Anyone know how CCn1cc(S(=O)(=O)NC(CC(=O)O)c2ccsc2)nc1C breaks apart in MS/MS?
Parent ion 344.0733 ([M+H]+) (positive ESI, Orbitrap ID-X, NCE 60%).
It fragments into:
-----
(56.049 52)
(68.049 3)
(85.010 73)
(109.076 17)
(111.026 2)
(113.005 100)
(129.048 3)
(191.049 40)
-----
